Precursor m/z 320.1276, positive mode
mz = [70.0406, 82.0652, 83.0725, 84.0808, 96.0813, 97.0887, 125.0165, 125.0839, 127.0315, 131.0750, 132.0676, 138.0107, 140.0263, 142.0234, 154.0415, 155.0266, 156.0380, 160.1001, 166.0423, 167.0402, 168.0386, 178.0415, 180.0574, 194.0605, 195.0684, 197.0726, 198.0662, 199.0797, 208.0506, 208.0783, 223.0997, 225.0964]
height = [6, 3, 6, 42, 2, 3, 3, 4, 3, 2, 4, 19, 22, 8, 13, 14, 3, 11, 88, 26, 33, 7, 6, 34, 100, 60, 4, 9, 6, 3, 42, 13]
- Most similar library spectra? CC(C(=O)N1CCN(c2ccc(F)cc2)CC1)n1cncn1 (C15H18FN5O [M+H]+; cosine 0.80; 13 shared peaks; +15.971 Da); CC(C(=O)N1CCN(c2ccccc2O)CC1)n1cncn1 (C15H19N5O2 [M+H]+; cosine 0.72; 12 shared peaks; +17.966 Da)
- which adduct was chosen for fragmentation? [M+H]+
- Elemental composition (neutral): C15H18ClN5O
- Annotated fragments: 167.0402 C8H8ClN2+, 160.1001 C10H12N2+, 138.0107 C7H5ClN+, 125.0839 C5H9N4+, 97.0887 C6H11N+, 84.0808 C5H10N+, 83.0725 C5H9N+, 70.0406 C2H4N3+
- Key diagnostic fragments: 125.0165 = chlorobenzyl
- Which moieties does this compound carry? amide; aniline nitrogen; benzene ring; piperazine; aryl chloride
- Top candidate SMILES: CC(C(=O)N1CCN(c2cccc(Cl)c2)CC1)n1cncn1
- Name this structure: 1-[4-(3-chlorophenyl)piperazin-1-yl]-2-(1H-1,2,4-triazol-1-yl)propan-1-one
- Instrument: Bruker timsTOF Pro 2
- Collision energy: 40 eV
- Collision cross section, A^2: 177.1
